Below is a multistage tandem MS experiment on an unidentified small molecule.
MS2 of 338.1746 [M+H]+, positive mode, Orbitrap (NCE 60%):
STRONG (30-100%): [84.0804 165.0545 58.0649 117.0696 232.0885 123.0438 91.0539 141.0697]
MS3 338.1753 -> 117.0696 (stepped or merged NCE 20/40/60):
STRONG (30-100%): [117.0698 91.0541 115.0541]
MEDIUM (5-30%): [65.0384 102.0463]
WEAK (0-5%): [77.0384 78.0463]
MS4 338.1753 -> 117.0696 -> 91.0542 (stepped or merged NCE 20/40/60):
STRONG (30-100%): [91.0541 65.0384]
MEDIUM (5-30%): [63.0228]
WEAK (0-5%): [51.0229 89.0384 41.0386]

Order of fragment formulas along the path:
C21H24NO3+ -(C12H15NO3)-> C9H9+ -(C2H2)-> C7H7+
Formula	C21H23NO3
Smiles	N(C)(C)CCC=C1c2ccccc2COc2ccc(CC(=O)O)cc21
Name	Olopatadine
